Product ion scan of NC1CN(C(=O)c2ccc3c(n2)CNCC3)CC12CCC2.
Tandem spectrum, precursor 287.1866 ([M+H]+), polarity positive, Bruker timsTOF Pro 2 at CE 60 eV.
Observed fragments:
133.076 100
132.068 14
118.053 14
116.050 42
106.066 38
104.050 12
93.058 14
91.054 11
89.039 10
81.070 12
79.054 32
77.039 33
CCS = 173.3
